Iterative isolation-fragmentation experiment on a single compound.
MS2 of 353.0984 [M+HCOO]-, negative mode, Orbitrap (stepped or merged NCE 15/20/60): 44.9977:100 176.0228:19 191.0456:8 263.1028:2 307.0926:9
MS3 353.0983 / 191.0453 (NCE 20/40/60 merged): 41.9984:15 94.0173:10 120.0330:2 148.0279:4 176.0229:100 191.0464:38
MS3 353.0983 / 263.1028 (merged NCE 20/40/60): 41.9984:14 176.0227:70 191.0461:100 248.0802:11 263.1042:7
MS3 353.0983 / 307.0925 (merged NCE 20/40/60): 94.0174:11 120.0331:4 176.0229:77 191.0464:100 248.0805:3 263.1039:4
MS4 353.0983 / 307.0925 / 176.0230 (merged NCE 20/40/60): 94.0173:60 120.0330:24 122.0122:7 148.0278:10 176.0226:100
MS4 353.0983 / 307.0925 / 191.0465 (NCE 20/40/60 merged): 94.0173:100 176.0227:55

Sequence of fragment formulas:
C15H17N2O8-, minus C6H10O5 gives C9H7N2O3-
C15H17N2O8-, minus C2H2O4 gives C13H15N2O4-
C15H17N2O8-, minus CH2O2 gives C14H15N2O6-, minus C6H11O3 gives C8H4N2O3-
C15H17N2O8-, minus CH2O2 gives C14H15N2O6-, minus C5H8O3 gives C9H7N2O3-
1. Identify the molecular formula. C14H16N2O6
2. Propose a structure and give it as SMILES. COc1c2n(cc(C(=O)O)c1=O)CC1OCCC(C)N1C2=O
